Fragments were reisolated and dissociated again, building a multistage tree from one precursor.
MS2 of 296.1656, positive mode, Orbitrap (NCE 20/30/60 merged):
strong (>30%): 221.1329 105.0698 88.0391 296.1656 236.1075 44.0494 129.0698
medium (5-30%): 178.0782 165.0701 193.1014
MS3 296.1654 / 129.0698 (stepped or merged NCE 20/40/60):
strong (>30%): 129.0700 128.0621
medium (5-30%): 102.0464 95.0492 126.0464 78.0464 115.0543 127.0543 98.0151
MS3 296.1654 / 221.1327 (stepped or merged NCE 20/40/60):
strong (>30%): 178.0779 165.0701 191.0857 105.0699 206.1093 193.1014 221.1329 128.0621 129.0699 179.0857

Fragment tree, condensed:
C19H22NO2+, minus C9H13NO2 gives C10H9+
C19H22NO2+, minus C2H5NO2 gives C17H17+
Q: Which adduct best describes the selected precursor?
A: [M+H-H2O]+
Q: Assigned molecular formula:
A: C19H23NO3
Q: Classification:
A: Organoheterocyclic compounds / Indoles and derivatives
Q: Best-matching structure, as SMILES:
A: COC(=O)N1CCC2C1CCCC2(O)C#Cc1cccc(C)c1
Q: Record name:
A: Mavoglurant
